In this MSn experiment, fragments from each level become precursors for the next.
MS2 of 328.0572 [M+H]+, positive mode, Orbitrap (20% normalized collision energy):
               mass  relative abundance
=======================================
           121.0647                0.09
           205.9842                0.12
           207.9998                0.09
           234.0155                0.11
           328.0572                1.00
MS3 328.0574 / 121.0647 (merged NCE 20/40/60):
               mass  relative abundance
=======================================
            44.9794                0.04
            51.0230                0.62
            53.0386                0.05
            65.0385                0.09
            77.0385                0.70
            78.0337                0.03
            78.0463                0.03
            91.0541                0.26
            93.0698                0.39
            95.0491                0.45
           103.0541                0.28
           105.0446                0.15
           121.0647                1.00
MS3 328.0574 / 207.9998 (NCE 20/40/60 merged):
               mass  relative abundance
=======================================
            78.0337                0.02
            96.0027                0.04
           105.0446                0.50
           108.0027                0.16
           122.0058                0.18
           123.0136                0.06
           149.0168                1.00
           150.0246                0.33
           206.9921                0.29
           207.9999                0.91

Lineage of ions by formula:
C16H14N3OS2+, minus C8H5N3S2 gives C8H9O+
C16H14N3OS2+, minus C8H8O gives C8H6N3S2+
formula: C16H13N3OS2
smiles: c1ccc(OCCSc2nnc3sc4ccccc4n23)cc1
